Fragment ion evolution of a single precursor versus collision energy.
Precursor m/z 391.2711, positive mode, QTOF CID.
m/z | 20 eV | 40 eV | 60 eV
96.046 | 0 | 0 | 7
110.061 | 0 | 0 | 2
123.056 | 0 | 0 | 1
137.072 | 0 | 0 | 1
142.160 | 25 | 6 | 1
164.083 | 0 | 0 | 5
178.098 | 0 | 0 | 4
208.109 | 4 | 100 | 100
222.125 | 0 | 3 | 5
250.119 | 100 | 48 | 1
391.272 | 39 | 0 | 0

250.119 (C12H16N3O3+) rules the low-energy spectrum, and 208.109 (C10H14N3O2+) rules the high-energy one.
Q: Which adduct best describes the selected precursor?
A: [M+H]+
Q: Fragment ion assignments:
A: 250.119 C12H16N3O3+, 208.109 C10H14N3O2+, 142.160 C9H20N+
Q: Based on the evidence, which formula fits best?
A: C21H34N4O3
Q: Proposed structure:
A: CCCC1(C)CCCN(C(=O)CCc2c(C)nc(N3CCOCC3)[nH]c2=O)C1
